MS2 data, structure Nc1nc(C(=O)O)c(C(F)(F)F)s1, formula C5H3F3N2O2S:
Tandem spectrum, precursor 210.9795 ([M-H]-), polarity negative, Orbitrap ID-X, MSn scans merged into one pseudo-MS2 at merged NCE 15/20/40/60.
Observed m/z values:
**above 30% of base peak** 57.9753	88.0002	108.0064	119.9723	146.9831 [C4HF2N2S-]	166.9893 [C4H2F3N2S-]
**5-30%** 81.9755 [C3NS-]	133.0016
